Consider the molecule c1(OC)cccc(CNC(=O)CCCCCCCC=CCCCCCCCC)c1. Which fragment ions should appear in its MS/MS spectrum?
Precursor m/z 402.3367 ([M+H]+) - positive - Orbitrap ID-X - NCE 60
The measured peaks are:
+++ [over 30%]	121.0643
++ [5 to 30%]	91.0538
+ [up to 5%]	95.0488
